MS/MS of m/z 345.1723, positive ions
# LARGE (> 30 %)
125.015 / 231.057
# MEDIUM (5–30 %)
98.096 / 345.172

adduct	[M+H]+
candidate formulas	C20H25ClN2O (-1.5 ppm), C15H25ClF4N2 (+2.3 ppm), C16H26FN2O3P (-4.3 ppm), C17H25FO6 (+4.4 ppm); 26 CHNOPSFCl formulas within 5 ppm
formula	C20H25ClN2O
fragments	231.057 C14H12ClO+, 125.015 C7H6Cl+, 98.096 C6H12N+
diagnostic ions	125.015 = chlorobenzyl
smiles	Clc1ccccc1COc1ccc(CNCC2CCNCC2)cc1
name	1-{4-[(2-chlorobenzyl)oxy]phenyl}-N-(piperidin-4-ylmethyl)methanamine
instrument	Orbitrap ID-X
collision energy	NCE 15/20/60 merged
